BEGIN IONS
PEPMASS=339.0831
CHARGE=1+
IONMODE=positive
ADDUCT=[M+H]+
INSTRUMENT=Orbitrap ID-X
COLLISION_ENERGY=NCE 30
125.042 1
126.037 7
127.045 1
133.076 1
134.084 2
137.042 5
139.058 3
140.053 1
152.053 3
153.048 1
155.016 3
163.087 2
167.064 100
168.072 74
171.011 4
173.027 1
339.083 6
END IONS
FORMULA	C15H18N2O3S2
SMILES	CCc1ccc(C(C)=NNS(=O)(=O)c2ccc(OC)cc2)s1
